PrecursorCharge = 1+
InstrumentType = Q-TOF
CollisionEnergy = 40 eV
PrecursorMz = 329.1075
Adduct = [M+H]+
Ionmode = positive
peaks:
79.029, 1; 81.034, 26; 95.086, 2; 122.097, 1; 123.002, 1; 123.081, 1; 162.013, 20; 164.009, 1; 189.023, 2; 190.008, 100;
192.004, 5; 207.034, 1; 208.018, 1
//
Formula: C16H16N4O2S
Groups: amide, furan, thiazole, pyrimidine
Smiles: c1(-c2nc(C(=O)NC(C)CCc3ccco3)cs2)ncccn1
